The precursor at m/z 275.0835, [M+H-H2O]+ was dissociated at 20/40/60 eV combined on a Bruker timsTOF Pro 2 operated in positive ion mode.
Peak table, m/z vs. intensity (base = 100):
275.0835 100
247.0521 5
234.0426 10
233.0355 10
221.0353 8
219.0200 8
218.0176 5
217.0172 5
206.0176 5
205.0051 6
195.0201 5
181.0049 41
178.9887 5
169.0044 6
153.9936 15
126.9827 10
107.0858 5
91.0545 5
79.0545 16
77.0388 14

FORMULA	C12H15F3N2OS
SMILES	OC1(C2CC2)CCCN(c2ncc(C(F)(F)F)s2)C1
